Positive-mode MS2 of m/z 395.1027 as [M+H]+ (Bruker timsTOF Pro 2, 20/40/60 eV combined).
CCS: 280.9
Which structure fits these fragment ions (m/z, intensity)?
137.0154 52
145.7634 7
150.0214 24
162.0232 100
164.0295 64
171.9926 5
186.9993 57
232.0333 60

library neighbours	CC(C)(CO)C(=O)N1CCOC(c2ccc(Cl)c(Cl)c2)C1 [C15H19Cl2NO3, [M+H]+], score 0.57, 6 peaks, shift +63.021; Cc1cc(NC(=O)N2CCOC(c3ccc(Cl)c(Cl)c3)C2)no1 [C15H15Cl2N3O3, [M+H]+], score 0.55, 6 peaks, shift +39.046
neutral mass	394.0963
candidate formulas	C18H20Cl2N4O2 (-2.3 ppm), C19H15ClN6O2 (+2.3 ppm), C21H15FN2O5 (-2.7 ppm), C25H12F2N2O (+9.3 ppm), C21H24ClFS2 (-9.6 ppm); 193 CHNOPSFCl formulas within 10 ppm
formula	C18H20Cl2N4O2
fragments	162.0232 C10H7Cl+; 137.0154 C8H6Cl+
smiles	O=C(Nc1cnn(CC2CC2)c1)N1CCOC(c2ccc(Cl)c(Cl)c2)C1
